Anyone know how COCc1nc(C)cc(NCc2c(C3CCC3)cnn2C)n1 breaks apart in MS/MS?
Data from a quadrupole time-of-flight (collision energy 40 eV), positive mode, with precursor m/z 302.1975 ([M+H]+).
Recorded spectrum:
166.0980	4	C8H12N3O+
154.0979	4	C7H12N3O+
149.1078	11	C9H13N2+
134.0841	2	C8H10N2+
121.0765	100	C7H9N2+
109.0766	2	C6H9N2+
108.0815	3
106.0528	3	C6H6N2+
105.0458	4	C6H5N2+
95.0621	3	C5H7N2+
94.0657	9
93.0578	8	C6H7N+
93.0451	3	C5H5N2+
80.0502	6	C5H6N+
Ion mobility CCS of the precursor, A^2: 180.8
